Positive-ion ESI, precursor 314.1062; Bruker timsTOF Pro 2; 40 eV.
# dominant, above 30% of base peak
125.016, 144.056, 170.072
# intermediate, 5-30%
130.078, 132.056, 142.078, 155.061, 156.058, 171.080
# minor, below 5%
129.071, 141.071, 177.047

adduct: [M+H]+
formula: C17H16ClN3O
smiles: C(#N)c1ccnc(N2CCC(O)(Cc3cccc(Cl)c3)C2)c1
name: 2-{3-[(3-chlorophenyl)methyl]-3-hydroxypyrrolidin-1-yl}pyridine-4-carbonitrile
